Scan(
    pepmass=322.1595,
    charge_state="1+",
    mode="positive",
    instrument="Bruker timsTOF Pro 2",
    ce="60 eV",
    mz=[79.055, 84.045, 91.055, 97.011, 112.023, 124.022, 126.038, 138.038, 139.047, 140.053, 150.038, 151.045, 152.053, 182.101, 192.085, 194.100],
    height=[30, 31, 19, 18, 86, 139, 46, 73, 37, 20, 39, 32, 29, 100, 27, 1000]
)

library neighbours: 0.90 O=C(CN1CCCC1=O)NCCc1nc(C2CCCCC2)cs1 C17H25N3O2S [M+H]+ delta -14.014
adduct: [M+H]+
formula: C16H23N3O2S
fragments: 194.100 C11H16NS+; 182.101 C10H16NS+; 151.045 C8H9NS+; 150.038 C8H8NS+; 138.038 C7H8NS+; 126.038 C6H8NS+; 124.022 C6H6NS+; 112.023 C5H6NS+
smiles: O=C1CCC(C(=O)NCCc2nc(C3CCCCC3)cs2)N1
